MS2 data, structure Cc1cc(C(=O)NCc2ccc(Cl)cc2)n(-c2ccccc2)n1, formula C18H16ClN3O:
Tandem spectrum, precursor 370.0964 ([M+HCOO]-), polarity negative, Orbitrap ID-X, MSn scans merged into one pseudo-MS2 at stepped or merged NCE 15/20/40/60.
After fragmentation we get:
mass: [324.091, 166.006, 157.077, 138.012, 116.050, 44.998]
h: [42, 9, 31, 6, 100, 8]
label: ["C18H15ClN3O-", "C8H5ClNO-", "C10H9N2-", "C7H5ClN-", "C8H6N-", null]
